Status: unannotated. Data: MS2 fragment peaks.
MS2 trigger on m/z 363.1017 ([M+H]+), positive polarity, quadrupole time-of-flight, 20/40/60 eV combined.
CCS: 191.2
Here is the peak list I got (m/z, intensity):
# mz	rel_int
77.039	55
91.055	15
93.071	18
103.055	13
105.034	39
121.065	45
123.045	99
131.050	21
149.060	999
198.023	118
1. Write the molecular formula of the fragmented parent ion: C17H19N2O5S+
2. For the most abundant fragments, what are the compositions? 198.023 C8H8NO3S+; 149.060 C9H9O2+; 123.045 C7H7O2+; 121.065 C8H9O+; 105.034 C7H5O+; 77.039 C6H5+
3. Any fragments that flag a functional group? 105.034 = benzoyl, 77.039 = phenyl
4. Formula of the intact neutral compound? C17H18N2O5S
5. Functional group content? amide, sulfonamide, benzene ring
6. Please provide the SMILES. Cc1ccc(S(N)(=O)=O)cc1C(=O)NCc1ccc2c(c1)OCCO2
7. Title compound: N-[(2,3-dihydro-1,4-benzodioxin-6-yl)methyl]-2-methyl-5-sulfamoylbenzamide
